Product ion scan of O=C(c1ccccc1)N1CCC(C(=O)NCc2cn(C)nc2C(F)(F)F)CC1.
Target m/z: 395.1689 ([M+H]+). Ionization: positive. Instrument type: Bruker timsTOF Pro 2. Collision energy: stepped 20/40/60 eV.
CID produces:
#m/z,relative abundance,assignment
105.0342,100,
395.1700,63,C19H22F3N4O2+
163.0482,63,C6H6F3N2+
77.0394,37,
216.1023,10,C13H14NO2+
188.1076,8,
141.0463,6,
273.1327,2,C12H16F3N4+
161.0525,2,
231.1133,2,C13H15N2O2+
